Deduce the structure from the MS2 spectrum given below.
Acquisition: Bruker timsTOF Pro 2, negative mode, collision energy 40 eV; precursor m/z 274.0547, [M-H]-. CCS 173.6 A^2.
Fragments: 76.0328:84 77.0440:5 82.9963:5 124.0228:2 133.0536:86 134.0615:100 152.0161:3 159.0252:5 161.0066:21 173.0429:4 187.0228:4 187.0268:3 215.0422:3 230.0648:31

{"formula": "C14H13NO3S", "smiles": "CN(Cc1ccsc1)C(=O)c1ccc(C(=O)O)cc1", "name": "4-{methyl[(thiophen-3-yl)methyl]carbamoyl}benzoic acid"}
